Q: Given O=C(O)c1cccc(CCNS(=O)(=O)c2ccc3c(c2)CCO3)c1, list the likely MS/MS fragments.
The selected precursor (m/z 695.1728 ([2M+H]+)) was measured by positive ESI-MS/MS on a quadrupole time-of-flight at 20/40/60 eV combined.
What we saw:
<peakList>
  <peak mass="119.0492" int="12" annotation="C8H7O+"/>
  <peak mass="120.0813" int="7" annotation="C8H10N+"/>
  <peak mass="133.0646" int="4" annotation="C9H9O+"/>
  <peak mass="135.0442" int="13" annotation="C8H7O2+"/>
  <peak mass="148.0763" int="100" annotation="C9H10NO+"/>
  <peak mass="149.0593" int="4" annotation="C9H9O2+"/>
  <peak mass="164.0716" int="4" annotation="C9H10NO2+"/>
  <peak mass="180.9963" int="14" annotation="C8H5O3S+"/>
  <peak mass="183.0119" int="50" annotation="C8H7O3S+"/>
  <peak mass="330.0803" int="99" annotation="C17H16NO4S+"/>
  <peak mass="348.0903" int="100" annotation="C17H18NO5S+"/>
</peakList>
CCS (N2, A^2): 242.2
